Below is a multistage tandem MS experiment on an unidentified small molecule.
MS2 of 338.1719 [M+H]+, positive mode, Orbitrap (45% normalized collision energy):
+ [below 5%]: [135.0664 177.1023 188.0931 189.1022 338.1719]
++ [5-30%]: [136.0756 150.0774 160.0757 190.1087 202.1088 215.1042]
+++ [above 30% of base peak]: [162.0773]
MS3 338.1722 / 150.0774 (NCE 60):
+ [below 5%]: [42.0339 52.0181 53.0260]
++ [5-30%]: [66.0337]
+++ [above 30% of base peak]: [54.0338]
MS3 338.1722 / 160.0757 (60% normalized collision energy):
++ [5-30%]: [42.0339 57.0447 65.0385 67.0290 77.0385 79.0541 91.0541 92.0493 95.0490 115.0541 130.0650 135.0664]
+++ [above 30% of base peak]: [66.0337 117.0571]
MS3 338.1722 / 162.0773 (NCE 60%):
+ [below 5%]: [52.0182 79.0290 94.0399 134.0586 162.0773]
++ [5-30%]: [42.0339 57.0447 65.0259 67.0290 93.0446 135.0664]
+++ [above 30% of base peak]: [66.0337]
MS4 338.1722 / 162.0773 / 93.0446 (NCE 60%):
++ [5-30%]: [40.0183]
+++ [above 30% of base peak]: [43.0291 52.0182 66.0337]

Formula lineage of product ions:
C17H20N7O+, minus C11H12N2O gives C6H8N5+
C17H20N7O+, minus C7H10N6 gives C10H10NO+
C17H20N7O+, minus C10H12N2O gives C7H8N5+, minus C2H3N3 gives C5H5N2+
- Formula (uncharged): C17H19N7O
- Annotated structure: Cc1nnc2ccc(N3CC(Cn4nc5c(cc4=O)CCC5)C3)nn12
